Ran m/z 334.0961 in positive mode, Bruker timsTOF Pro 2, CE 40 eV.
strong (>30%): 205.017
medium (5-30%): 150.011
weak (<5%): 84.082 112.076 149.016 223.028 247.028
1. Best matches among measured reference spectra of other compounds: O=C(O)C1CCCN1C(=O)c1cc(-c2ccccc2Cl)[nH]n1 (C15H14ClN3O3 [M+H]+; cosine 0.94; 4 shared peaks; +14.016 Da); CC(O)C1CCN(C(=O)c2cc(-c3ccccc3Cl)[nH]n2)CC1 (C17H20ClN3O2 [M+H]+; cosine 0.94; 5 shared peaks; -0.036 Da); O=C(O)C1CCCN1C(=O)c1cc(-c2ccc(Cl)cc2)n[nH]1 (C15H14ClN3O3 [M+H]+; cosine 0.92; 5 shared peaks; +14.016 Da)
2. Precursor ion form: [M+H]+
3. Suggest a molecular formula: C16H16ClN3O3
4. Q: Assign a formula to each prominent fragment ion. 205.017 C10H6ClN2O+
5. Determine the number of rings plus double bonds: 10
6. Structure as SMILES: O=C(O)C1CCCN(C(=O)c2cc(-c3ccccc3Cl)[nH]n2)C1
